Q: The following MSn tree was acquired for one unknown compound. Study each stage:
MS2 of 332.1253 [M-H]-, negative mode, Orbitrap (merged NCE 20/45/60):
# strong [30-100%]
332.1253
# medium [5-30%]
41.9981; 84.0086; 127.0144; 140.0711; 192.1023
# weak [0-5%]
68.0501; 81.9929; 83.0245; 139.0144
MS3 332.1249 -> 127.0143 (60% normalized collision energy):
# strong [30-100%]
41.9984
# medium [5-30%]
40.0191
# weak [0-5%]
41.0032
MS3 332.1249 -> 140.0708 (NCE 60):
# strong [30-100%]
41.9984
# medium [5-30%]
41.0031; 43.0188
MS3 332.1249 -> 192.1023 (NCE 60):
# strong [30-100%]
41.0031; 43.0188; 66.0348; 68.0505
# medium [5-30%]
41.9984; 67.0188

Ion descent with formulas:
C16H18N3O5- -(C12H15NO2)-> C4H3N2O3-
C16H18N3O5- -(C9H8N2O3)-> C7H10NO2-
C16H18N3O5- -(C5H4N2O3)-> C11H14NO2-
- What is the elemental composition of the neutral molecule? C16H19N3O5
- 2D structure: O=C(NC1C2CN(C(=O)c3coc(=O)[nH]3)CC21)C1CC2CCC1O2
